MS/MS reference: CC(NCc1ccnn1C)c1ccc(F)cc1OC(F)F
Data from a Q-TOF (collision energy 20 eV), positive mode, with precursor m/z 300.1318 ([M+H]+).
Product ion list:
(95.0612, 17)
(112.0874, 22)
(149.0403, 9)
(169.0465, 5)
(189.0528, 100)
(300.1328, 3)
